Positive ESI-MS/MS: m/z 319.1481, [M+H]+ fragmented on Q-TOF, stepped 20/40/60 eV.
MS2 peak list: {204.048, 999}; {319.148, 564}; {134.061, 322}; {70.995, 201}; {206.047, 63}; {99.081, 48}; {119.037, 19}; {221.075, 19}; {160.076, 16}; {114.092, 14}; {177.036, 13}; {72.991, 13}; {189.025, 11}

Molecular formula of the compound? C17H22N2O2S. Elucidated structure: COc1cccc(-c2nc(CNC(C)C3CCCO3)cs2)c1.
